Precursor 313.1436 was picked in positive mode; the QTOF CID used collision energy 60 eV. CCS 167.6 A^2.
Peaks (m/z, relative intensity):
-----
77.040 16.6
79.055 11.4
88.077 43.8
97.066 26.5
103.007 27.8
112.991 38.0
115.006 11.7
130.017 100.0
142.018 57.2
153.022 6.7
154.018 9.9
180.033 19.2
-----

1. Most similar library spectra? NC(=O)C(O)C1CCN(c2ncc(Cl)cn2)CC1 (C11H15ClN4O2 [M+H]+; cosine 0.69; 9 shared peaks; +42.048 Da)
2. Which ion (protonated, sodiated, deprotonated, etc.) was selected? [M+H]+
3. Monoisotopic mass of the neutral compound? 312.1353
4. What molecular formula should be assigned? C14H21ClN4O2
5. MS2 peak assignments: 142.018 C5H5ClN3+, 130.017 C4H5ClN3+, 88.077 C4H10NO+
6. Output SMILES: Clc1cnc(NCC2(N3CCOCC3)CCOCC2)nc1
7. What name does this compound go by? 5-chloro-N-{[4-(morpholin-4-yl)oxan-4-yl]methyl}pyrimidin-2-amine
